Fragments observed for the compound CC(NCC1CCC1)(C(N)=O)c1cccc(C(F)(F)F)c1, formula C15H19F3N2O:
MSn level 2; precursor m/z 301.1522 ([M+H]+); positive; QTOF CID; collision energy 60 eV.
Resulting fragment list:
S, 30-100%: m/z 188.069 [C9H9F3N+], 171.042 [C9H6F3+], 151.036
M, 5-30%: m/z 178.047, 168.062 [C9H8F2N+], 167.031, 148.056, 128.050 [C9H6N+], 127.035 [C7H5F2+], 102.047
W, 0-5%: m/z 141.051, 101.039
